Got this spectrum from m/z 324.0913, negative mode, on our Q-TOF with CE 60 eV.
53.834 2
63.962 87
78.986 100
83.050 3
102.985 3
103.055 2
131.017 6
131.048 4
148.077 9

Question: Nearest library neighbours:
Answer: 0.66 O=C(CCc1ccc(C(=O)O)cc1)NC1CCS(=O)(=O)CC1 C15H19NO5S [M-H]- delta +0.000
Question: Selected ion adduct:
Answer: [M-H]-
Question: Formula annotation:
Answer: C15H19NO5S
Question: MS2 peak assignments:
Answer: 148.077 C9H10NO-; 131.048 C9H7O-; 131.017 C5H7O2S-; 78.986 CH3O2S-; 63.962 O2S-
Question: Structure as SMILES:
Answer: CC1(NC(=O)CCc2ccc(C(=O)O)cc2)CCS(=O)(=O)C1
Question: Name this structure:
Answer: 4-{2-[(3-methyl-1,1-dioxo-1lambda6-thiolan-3-yl)carbamoyl]ethyl}benzoic acid
